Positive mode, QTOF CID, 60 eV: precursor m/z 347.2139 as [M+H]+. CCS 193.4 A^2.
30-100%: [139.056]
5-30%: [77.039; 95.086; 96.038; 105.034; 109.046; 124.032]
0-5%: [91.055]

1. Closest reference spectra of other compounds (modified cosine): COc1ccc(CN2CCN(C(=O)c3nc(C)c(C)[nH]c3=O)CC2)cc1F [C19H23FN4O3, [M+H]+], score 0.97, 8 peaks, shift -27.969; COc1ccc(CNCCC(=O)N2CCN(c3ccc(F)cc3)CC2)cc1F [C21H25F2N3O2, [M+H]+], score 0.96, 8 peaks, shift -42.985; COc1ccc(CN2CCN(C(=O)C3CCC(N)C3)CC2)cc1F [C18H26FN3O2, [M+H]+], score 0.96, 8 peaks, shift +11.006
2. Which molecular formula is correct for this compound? C20H27FN2O2
3. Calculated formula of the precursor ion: C20H28FN2O2+
4. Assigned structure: Fc1cc(CN2CCN(C(=O)C3CC4CCC3C4)CC2)ccc1OC
